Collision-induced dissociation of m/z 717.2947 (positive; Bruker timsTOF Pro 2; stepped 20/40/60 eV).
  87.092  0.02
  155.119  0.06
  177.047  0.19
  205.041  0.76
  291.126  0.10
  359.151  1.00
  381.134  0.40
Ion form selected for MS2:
[2M+H]+
Candidate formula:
C18H19FN4O3
Report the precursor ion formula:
C36H39F2N8O6+
Formula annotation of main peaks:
359.151 C18H20FN4O3+; 291.126 C14H16FN4O2+; 205.041 C10H6FN2O2+; 155.119 C8H15N2O+
Proposed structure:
c12c(F)cccc1ncn(CC(=O)N1CCN(C(=O)C3CC3)CC1)c2=O
So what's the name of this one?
3-[2-(4-cyclopropanecarbonylpiperazin-1-yl)-2-oxoethyl]-5-fluoro-3,4-dihydroquinazolin-4-one
